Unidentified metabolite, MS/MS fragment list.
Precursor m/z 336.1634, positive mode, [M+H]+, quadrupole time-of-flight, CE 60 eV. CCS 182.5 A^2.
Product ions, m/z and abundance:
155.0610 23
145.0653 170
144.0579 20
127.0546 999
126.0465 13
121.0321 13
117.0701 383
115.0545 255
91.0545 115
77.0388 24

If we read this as [M+H]+, the neutral should be 336.1634 - 1.0073 = 335.1561 Da.
Elemental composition C18H25NO3S (+1.8 ppm, RDBE 7), picked from 38 formulas within 10 ppm.
Diagnostic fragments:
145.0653 C10H9O+, loss of C8H17NO2S
127.0546 C10H7+, loss of C8H19NO3S
117.0701 C9H9+, loss of C9H17NO3S
115.0545 C9H7+, loss of C9H19NO3S
91.0545 C7H7+, loss of C11H19NO3S; benzyl/tropylium
Cleaved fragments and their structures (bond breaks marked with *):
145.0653 *C(=O)C1CC1c1ccc(*)cc1
117.0701 *c1ccc(C(C)C)cc1
115.0545 *c1ccc(C2CC2*)cc1
Pretty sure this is 4-{2-[4-(propan-2-yl)phenyl]cyclopropanecarbonyl}-1lambda6,4-thiazepane-1,1-dione, C18H25NO3S, SMILES CC(C)c1ccc(C2CC2C(=O)N2CCCS(=O)(=O)CC2)cc1.
